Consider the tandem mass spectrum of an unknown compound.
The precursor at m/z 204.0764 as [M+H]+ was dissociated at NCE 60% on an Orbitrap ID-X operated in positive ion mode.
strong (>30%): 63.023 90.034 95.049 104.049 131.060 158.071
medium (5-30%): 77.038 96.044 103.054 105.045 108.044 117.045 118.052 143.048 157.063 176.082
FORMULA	C10H9N3O2
SMILES	Cn1cc(-c2ccc(C(=O)O)nc2)cn1
